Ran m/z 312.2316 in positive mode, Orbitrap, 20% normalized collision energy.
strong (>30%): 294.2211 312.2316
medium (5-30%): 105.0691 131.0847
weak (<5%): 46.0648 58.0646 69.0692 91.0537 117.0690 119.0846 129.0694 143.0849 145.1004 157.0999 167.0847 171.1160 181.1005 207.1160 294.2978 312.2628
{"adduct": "[M+H]+", "neutral_mass": "311.2249", "fragments": "294.2211 C21H28N+; 181.1005 C14H13+; 131.0847 C10H11+; 105.0691 C8H9+", "formula": "C21H29NO", "groups": "alcohol, tertiary amine, benzene ring", "smiles": "CN(C)CCCC(C)(O)C(Cc1ccccc1)c1ccccc1", "name": "6-(dimethylamino)-3-methyl-1,2-diphenyl-3-hexanol"}
